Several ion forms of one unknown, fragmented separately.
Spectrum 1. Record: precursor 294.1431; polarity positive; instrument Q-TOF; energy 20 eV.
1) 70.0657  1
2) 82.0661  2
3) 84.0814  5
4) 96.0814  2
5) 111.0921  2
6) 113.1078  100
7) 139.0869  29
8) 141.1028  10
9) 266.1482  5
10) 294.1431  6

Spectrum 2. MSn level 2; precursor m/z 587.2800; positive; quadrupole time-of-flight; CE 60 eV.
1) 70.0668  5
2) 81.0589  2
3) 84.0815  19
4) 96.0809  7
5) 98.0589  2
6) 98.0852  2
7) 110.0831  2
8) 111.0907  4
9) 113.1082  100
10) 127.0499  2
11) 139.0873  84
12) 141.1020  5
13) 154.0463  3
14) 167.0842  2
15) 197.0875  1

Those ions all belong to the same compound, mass 293.1358 from 294.1431 as [M+H]+, 293.1364 from 587.2800 as [2M+H]+.
Q: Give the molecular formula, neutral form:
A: C12H18F3N3O2
Q: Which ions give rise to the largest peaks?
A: from the [M+H]+ precursor, 266.1482 C11H19F3N3O+, 141.1028 C7H13N2O+, 139.0869 C7H11N2O+, 113.1078 C6H13N2+, 84.0814 C5H10N+
Q: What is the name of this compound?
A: 4-cyclopropyl-3-oxo-N-(4,4,4-trifluorobutan-2-yl)piperazine-1-carboxamide
Q: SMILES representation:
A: CC(CC(F)(F)F)NC(=O)N1CCN(C2CC2)C(=O)C1
